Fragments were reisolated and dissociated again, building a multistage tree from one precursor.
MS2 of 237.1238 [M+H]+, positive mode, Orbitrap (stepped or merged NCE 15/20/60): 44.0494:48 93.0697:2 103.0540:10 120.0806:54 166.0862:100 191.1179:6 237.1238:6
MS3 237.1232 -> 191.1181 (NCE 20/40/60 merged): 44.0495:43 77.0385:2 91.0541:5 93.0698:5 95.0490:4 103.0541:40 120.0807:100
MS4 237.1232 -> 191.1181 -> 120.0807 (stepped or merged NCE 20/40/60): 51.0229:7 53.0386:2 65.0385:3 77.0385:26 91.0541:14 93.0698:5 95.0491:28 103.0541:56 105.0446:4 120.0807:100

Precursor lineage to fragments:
C12H17N2O3+ -(CH2O2)-> C11H15N2O+ -(C3H5NO)-> C8H10N+
State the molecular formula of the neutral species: C12H16N2O3. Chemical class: Carboxylic acids and derivatives / Amino acids, peptides, and analogues. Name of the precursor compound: Ala-phe. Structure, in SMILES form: CC(N)C(=O)NC(Cc1ccccc1)C(=O)O.
